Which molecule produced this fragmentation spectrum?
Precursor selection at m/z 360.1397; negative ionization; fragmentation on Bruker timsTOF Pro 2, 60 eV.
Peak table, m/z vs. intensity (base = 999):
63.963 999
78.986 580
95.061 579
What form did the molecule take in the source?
[M-H]-
What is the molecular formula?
C18H23N3O3S
Annotation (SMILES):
Cc1cc(C)n(Cc2ccc(C(=O)NC3(C)CCS(=O)(=O)C3)cc2)n1
Molecule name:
4-[(3,5-dimethyl-1H-pyrazol-1-yl)methyl]-N-(3-methyl-1,1-dioxo-1lambda6-thiolan-3-yl)benzamide
